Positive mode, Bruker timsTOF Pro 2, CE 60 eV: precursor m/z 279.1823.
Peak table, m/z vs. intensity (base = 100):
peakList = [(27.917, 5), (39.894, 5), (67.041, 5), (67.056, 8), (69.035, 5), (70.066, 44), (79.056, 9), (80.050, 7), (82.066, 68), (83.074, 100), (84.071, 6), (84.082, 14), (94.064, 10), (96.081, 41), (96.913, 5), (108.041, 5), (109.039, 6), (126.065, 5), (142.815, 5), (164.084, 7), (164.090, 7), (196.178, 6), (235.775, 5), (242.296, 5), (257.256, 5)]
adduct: [M+H]+
neutral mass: 278.1743
precursor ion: C14H23N4O2+
fragments: 96.081 C6H10N+; 84.082 C5H10N+; 83.074 C5H9N+; 82.066 C5H8N+; 80.050 C5H6N+; 79.056 C6H7+; 70.066 C4H8N+; 67.056 C5H7+
diagnostic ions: 84.082 = tetrahydropyridinium (piperidine type)
formula: C14H22N4O2
rdbe: 6
smiles: N(c1nccc(OC)n1)C1CCN(C2CCOC2)CC1
